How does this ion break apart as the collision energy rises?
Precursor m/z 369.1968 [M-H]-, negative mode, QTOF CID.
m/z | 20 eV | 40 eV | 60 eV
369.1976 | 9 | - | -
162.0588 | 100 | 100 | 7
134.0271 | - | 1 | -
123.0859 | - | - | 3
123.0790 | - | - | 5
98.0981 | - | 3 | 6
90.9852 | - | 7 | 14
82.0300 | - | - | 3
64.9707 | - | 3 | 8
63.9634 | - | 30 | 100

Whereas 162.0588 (C6H12NO2S-) is the most intense fragment under gentle conditions, 63.9634 (O2S-) prevails under harsh ones.
1. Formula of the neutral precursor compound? C17H30N4O3S
2. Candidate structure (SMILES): CC(C)Cn1ncc(NC(=O)N2CCS(=O)(=O)CC(C)C2)c1C(C)C
